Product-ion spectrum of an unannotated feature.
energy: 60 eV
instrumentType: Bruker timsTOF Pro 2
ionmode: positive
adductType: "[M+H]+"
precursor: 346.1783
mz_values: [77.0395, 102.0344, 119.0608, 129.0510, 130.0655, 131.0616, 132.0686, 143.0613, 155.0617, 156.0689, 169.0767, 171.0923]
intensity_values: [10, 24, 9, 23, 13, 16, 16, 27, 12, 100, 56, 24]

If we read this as [M+H]+, the neutral should be 346.1783 - 1.0073 = 345.1710 Da.
At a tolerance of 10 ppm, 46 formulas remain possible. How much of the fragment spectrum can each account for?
C16H20FN7O -0.9 ppm, 93%
C19H19N7 +2.4 ppm, 93%
C18H24ClN5 -2.9 ppm, 93%
C18H23N3O4 +6.3 ppm, 93%
C16H23N7S -7.4 ppm, 93%
Tie-break: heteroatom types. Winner C19H19N7 (+2.4 ppm, RDBE 14); runner-up C18H24ClN5 needs more element kinds.
Interpretation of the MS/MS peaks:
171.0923 C11H11N2+, loss of C8H9N5
169.0767 C11H9N2+, loss of C8H11N5
156.0689 C10H8N2+, loss of C9H12N5
155.0617 C10H7N2+, loss of C9H13N5
143.0613 C9H7N2+, loss of C10H13N5
132.0686 C8H8N2+, loss of C11H12N5
131.0616 C8H7N2+, loss of C11H13N5
102.0344 C7H4N+, loss of C12H16N6
77.0395 C6H5+, loss of C13H15N7; phenyl
All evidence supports C19H19N7 with the connectivity c1ccc2c(c1)nc(CNc1ncnc3c1ncn3C1CC1)n2C1CC1.
